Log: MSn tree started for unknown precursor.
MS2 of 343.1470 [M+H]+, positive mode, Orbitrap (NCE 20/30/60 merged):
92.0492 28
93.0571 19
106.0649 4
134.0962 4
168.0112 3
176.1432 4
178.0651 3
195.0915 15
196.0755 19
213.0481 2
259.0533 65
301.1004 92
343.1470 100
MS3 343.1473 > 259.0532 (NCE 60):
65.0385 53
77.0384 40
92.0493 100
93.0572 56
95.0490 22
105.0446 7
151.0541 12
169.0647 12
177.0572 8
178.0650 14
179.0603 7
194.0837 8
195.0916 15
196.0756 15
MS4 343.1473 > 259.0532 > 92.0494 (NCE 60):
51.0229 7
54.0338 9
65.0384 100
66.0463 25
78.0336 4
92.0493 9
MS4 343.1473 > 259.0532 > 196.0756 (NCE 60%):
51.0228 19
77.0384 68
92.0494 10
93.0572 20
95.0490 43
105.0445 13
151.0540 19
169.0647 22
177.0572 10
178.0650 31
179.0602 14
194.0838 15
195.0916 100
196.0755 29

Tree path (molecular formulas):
C19H23N2O2S+ -(C6H12)-> C13H11N2O2S+
{"formula": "C19H22N2O2S", "smiles": "CC(C)c1cccc(C(C)C)c1NC1=NS(=O)(=O)c2ccccc21"}
